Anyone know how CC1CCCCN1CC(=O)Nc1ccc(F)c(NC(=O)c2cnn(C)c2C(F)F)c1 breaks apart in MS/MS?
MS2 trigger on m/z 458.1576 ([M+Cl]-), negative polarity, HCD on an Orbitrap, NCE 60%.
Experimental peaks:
274.1351 <100>, 263.0739 <71>, 269.0468 <67>, 249.0408 <50>, 243.0677 <40>, 242.0601 <38>, 223.0617 <34>, 290.1298 <32>, 151.0304 <28>, 222.0537 <21>, 135.0357 <21>, 402.1741 <20>
